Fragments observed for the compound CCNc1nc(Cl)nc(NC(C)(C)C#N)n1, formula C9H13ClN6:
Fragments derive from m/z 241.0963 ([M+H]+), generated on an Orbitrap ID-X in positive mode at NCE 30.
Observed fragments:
up to 5% | 104.0010 / 163.0980 [C8H11N4+]
5 to 30% | 96.0556 / 132.0323 / 174.0544 [C5H9ClN5+] / 205.1199 [C9H13N6+] / 241.0966 [C9H14ClN6+]
over 30% | 214.0856 [C8H13ClN5+]
